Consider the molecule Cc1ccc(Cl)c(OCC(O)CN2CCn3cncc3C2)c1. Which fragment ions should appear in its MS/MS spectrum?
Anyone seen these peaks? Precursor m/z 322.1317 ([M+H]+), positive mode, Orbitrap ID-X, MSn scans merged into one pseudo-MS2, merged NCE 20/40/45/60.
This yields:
Ion m/z;abundance
56.0495;9
81.0447;29
82.0526;5
83.0604;18
95.0604;11
96.0682;5
100.0756;6
107.0604;9
108.0557;4
108.0682;12
122.0713;24
123.0791;5
124.0869;6
136.0870;18
242.0942;3
322.1316;100
